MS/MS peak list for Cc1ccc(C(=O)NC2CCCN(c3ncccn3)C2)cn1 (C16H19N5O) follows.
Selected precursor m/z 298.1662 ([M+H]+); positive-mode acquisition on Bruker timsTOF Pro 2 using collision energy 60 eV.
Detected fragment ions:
162.104 (14, C9H12N3+), 134.072 (100, C7H8N3+), 120.045 (14, C7H6NO+), 108.056 (55, C5H6N3+), 107.060 (11, C6H7N2+), 106.041 (15, C5H4N3+), 92.050 (97, C6H6N+), 79.030 (51, C4H3N2+)
